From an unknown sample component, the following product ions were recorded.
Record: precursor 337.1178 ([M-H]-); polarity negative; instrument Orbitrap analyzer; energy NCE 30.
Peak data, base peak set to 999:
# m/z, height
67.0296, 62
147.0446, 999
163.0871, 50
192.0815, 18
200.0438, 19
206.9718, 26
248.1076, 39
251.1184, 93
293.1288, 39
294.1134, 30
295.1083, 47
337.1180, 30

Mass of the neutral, [M-H]- basis: 337.1178 + 1.0073 = 338.1251 Da
Against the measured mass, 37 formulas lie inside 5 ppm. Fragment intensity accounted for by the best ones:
C13H19N6O3P -1.6 ppm, 96%
C14H19ClN6O2 -2.1 ppm, 97%
C9H16F2N8O4 -3.5 ppm, 97%
C19H18N2O4 -4.7 ppm, 97%
Candidate C19H18N2O4 preferred (-4.7 ppm, RDBE 12); candidates such as C14H19ClN6O2 achieve the same coverage only with more heteroatom kinds.
Main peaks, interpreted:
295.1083 C17H15N2O3-, loss of C2H2O
293.1288 C18H17N2O2-, loss of carbon dioxide (CO2)
251.1184 C16H15N2O-, loss of C3H2O3
163.0871 C9H11N2O-, loss of C10H6O3
147.0446 C9H7O2-, loss of C10H10N2O2
Substructure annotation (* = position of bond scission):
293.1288 *c1ccccc1C(*)CC(=O)Nc1ccc(NC(=O)CC)cc1
163.0871 *Nc1ccc(NC(=O)CC)cc1
147.0446 *CC1OC(=O)c2ccccc21
The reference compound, O=C(CC)Nc1ccc(NC(=O)CC2OC(=O)c3ccccc32)cc1, has the formula C19H18N2O4.
